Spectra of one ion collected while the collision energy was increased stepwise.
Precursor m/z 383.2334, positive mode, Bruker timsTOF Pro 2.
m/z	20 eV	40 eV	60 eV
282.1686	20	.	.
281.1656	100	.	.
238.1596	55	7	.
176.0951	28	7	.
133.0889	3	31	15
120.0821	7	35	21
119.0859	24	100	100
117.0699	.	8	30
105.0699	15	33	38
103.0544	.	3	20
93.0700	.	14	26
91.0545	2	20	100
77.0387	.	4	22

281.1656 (C18H21N2O+) rules the low-energy spectrum, and 91.0545 (C7H7+) rules the high-energy one.
1. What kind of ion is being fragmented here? [M+H]+
2. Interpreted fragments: 281.1656 C18H21N2O+, 176.0951 C10H12N2O+, 133.0889 C9H11N+, 120.0821 C8H10N+, 119.0859 C9H11+, 117.0699 C9H9+, 105.0699 C8H9+, 103.0544 C8H7+
3. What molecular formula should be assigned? C23H30N2O3
4. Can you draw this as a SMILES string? CCc1ccc(CNC(=O)NCc2ccc(COC3CCOCC3)cc2)cc1
